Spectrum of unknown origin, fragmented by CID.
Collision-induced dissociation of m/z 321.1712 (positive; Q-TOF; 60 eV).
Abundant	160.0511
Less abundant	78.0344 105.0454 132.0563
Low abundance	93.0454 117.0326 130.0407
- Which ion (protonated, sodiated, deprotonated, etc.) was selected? [M+H]+
- Give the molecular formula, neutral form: C19H20N4O
- Proposed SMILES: c1cccc(C)c1C1CCN(C(=O)c2cnn3ccc(C)nc23)C1
